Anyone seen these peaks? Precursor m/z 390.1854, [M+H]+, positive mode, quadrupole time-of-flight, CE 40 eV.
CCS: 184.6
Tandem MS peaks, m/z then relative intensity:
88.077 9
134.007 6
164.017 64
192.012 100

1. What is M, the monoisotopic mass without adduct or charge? 389.1773
2. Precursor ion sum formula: C20H28N3O3S+
3. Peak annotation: 192.012 C9H6NO2S+, 164.017 C8H6NOS+, 134.007 C7H4NS+, 88.077 C4H10NO+
4. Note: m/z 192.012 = C9H6NO2S+
5. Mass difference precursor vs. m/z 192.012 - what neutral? C11H22N2O
6. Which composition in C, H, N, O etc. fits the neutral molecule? C20H27N3O3S
7. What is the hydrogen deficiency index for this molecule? 9
8. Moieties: amide; tertiary amine; pyridine; morpholine; thiophene
9. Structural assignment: O=C(Cn1ccc2sccc2c1=O)NCC1(N2CCOCC2)CCCCC1
